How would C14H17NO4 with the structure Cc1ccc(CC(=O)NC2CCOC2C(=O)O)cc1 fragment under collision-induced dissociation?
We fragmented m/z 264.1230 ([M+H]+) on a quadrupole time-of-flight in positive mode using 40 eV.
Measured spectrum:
77.039 6 C6H5+
79.055 8 C6H7+
86.061 17 C4H8NO+
103.055 6 C8H7+
105.070 100 C8H9+
132.066 3 C5H10NO3+
Ion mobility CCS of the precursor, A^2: 231.8
